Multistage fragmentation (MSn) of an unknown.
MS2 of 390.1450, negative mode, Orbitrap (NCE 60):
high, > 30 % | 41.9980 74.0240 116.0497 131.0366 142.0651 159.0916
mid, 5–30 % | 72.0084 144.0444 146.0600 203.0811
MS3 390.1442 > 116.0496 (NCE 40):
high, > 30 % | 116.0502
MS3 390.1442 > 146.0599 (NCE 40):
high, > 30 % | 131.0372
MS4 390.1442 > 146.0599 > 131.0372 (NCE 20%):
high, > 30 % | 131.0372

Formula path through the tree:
C22H20N3O4- -(C14H14N2O4)-> C8H6N-
Fragmented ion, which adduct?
[M-H]-
Which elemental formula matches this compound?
C22H21N3O4
Superclass/class:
Organic acids and derivatives / Carboxylic acids and derivatives
SMILES:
COc1ccc2c(ccn2CC(=O)NC(Cc2c[nH]c3ccccc23)C(=O)O)c1
